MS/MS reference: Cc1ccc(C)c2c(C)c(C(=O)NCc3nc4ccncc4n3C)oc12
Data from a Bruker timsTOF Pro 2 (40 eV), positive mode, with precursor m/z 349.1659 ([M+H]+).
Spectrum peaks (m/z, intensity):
134.072 = 13 [C7H8N3+] / 146.072 = 4 [C8H8N3+] / 147.067 = 52 [C7H7N4+] / 161.083 = 14 [C8H9N4+] / 162.091 = 100 [C10H12NO+] / 173.096 = 7 / 187.075 = 5 [C12H11O2+] / 315.124 = 6 [C19H15N4O+] / 316.132 = 40 [C19H16N4O+] / 331.156 = 39 [C20H19N4O+] / 349.166 = 19 [C20H21N4O2+]
